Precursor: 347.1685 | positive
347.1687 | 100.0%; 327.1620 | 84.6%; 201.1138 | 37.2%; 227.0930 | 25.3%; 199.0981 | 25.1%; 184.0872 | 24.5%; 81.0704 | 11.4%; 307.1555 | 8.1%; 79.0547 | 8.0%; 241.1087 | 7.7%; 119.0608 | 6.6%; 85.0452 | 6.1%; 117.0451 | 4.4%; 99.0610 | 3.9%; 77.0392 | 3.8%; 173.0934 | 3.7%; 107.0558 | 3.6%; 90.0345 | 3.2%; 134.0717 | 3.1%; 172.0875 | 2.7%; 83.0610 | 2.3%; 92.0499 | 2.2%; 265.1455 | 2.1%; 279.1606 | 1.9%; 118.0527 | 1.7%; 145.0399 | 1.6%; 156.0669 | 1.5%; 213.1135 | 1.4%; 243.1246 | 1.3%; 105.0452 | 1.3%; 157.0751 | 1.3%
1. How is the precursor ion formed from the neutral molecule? [M+H]+
2. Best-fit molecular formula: C18H20F2N4O
3. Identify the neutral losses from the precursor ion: FH (hydrogen fluoride) to 327.1620
4. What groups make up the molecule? amide; benzene ring
5. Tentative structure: O=C(CC1CCCC1(F)F)Nc1cccc(-c2nc(C3CC3)n[nH]2)c1
6. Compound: N-[3-(3-cyclopropyl-1H-1,2,4-triazol-5-yl)phenyl]-2-(2,2-difluorocyclopentyl)acetamide
7. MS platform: Bruker timsTOF Pro 2
8. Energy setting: stepped 20/40/60 eV
9. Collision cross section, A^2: 190.3
